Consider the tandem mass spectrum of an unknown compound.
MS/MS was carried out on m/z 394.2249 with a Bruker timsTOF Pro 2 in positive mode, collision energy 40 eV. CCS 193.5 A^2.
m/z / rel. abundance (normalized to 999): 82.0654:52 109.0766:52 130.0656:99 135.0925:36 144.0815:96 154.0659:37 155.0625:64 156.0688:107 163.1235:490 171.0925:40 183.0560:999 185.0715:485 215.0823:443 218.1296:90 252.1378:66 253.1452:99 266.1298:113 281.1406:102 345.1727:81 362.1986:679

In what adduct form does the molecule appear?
[M+H]+
State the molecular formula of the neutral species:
C22H27N5O2
Molecule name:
1-[5-(methoxymethyl)-1-phenyl-1H-pyrazole-4-carbonyl]-4-[(1-methyl-1H-imidazol-2-yl)methyl]piperidine
Compound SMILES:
COCc1c(C(=O)N2CCC(Cc3nccn3C)CC2)cnn1-c1ccccc1
